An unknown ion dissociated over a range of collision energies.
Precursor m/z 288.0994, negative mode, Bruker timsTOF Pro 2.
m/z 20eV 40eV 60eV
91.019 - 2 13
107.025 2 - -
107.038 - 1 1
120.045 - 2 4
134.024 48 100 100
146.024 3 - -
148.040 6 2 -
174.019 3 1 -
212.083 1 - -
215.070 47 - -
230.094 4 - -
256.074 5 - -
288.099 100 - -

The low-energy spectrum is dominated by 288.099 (C14H14N3O4-), the high-energy spectrum by 134.024 (C7H4NO2-).
So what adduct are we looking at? [M-H]-. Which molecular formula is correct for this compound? C14H15N3O4. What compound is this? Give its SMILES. COC(=O)COc1cccc(NC(=O)Cn2cccn2)c1.
